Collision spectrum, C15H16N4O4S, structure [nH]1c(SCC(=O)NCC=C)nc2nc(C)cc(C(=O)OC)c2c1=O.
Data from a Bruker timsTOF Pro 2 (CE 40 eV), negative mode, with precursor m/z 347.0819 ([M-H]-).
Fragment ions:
INTENSE at m/z 273.101	241.073	186.031	81.047.
MODERATE at m/z 262.030	264.046	231.066	202.027	205.031.
FAINT at m/z 249.021	290.025	250.028.
